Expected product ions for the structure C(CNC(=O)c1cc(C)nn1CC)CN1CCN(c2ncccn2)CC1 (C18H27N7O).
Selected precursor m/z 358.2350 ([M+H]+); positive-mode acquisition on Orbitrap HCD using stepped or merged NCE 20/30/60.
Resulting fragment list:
# intense (above 30% of base peak)
137.071 [C7H9N2O+] / 194.129 [C10H16N3O+] / 358.235 [C18H28N7O+]
# moderate (5-30%)
109.039 [C5H5N2O+] / 122.071 [C6H8N3+] / 127.050
# faint (below 5%)
165.113 [C8H13N4+] / 166.098 [C8H12N3O+]
